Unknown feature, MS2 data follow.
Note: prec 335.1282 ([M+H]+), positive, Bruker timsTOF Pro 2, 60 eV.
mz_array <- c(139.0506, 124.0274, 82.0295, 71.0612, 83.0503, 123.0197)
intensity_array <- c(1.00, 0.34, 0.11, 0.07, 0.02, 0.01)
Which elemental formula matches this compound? C16H19ClN4O2
Elucidated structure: COc1nn(C)cc1C(=O)N1CCN(c2cccc(Cl)c2)CC1
Q: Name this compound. 1-(3-chlorophenyl)-4-(3-methoxy-1-methyl-1H-pyrazole-4-carbonyl)piperazine
